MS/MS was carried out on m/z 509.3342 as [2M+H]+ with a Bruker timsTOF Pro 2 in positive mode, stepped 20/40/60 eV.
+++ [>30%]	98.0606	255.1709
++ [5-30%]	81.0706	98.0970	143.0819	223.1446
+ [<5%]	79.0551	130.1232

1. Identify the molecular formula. C13H22N2O3
2. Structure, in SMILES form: C1CC(=O)NC(C(=O)NCC2(COC)CCC2)C1
